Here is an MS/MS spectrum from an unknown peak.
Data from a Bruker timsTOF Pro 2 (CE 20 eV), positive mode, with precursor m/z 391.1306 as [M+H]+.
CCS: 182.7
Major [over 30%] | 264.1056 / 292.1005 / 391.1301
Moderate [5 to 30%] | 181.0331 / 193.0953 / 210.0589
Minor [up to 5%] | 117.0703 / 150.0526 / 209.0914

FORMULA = C17H21F3N2O3S
SMILES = O=C(NCC(F)(F)F)C1CCN(S(=O)(=O)c2ccc3c(c2)CCC3)CC1
